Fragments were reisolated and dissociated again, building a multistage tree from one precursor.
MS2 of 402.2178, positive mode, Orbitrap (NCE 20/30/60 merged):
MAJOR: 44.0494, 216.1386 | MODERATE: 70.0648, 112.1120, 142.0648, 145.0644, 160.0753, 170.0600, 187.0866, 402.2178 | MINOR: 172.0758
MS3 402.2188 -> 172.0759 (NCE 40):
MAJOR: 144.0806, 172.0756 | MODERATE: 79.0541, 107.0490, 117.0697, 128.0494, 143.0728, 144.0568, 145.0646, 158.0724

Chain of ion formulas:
C25H28N3O2+ -(C14H18N2O)-> C11H10NO+
Question: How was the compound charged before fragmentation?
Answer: [M+H]+
Question: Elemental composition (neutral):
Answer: C25H27N3O2
Question: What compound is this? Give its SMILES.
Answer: Cc1nc2ccccc2cc1C(=O)NC1CC2(CCN(C)CC2)Oc2ccccc21
